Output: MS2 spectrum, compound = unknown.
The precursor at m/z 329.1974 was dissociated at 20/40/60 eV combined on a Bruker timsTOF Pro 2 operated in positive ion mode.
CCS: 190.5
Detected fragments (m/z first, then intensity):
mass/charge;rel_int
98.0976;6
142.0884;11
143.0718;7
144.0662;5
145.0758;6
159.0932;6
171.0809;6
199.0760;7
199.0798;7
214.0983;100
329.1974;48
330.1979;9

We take [M+H]+, so the intact neutral weighs 329.1974 - 1.0073 = 328.1901 Da.
Even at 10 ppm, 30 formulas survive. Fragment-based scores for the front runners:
C18H24N4O2 +0.6 ppm, 86%
C11H21FN10O +5.3 ppm, 81%
C14H20N10 +8.8 ppm, 77%
C18H24N4O2 (+0.6 ppm, RDBE 9) gives the best fit to the product ions.
Explaining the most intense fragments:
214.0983 C12H12N3O+, loss of C6H13NO
159.0932 C10H11N2+, loss of C8H14N2O2
142.0884 C7H12NO2+, loss of C11H13N3
98.0976 C6H12N+, loss of C12H13N3O2
Candidate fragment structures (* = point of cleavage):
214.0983 *C(=O)Nc1cnn(-c2ccc(C)cc2C)c1
142.0884 *C(=O)N1CCC(C)(O)CC1
98.0976 *N1CCC(*)(C)CC1
Verdict: Cc1ccc(-n2cc(NC(=O)N3CCC(C)(O)CC3)cn2)c(C)c1 (formula C18H24N4O2).
